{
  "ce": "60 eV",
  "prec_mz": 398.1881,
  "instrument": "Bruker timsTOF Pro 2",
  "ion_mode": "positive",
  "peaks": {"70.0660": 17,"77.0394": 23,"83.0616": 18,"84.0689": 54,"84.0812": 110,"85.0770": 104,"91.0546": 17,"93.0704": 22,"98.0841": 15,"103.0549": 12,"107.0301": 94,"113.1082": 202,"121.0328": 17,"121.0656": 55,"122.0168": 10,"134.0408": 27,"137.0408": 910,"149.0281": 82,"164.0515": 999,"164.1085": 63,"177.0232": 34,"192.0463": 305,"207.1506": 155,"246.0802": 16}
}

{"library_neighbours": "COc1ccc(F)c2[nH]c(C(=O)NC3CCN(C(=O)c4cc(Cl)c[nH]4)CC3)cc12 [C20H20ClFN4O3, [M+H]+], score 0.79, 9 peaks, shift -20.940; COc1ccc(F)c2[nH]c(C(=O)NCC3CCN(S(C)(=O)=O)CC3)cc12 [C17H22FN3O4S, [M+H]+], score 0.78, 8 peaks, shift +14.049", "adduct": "[M+H]+", "neutral_mass": "397.1802", "formula": "C22H24FN3O3", "fragments": "192.0463 C10H7FNO2+, 164.0515 C9H7FNO+, 113.1082 C6H13N2+", "groups": "amide, methoxy, tertiary amine, benzene ring, indole, piperazine, aryl fluoride", "smiles": "COc1ccc(F)c2[nH]c(C(=O)N3CCN(CCOc4ccccc4)CC3)cc12"}
